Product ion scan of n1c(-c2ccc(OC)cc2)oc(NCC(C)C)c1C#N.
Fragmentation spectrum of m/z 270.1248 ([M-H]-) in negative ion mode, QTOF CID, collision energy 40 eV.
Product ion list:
strong (>30%): 146.0251 198.0312 213.0554
medium (5-30%): 106.0050 118.0298
weak (<5%): 160.0401 212.0471
Collision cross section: 171.8
